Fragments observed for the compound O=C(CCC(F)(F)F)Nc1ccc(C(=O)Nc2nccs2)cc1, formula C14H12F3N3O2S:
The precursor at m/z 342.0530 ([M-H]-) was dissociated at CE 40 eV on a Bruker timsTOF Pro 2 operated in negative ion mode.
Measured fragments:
97.994 <4>
99.002 <12>
128.050 <4>
156.046 <5>
170.036 <11>
176.052 <3>
186.031 <2>
196.052 <6>
201.013 <2>
216.058 <6>
224.047 <3>
228.024 <100>
244.019 <3>
244.052 <9>
254.039 <29>
264.060 <3>
274.046 <15>
282.034 <15>
284.065 <5>
302.041 <7>
CCS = 177.4
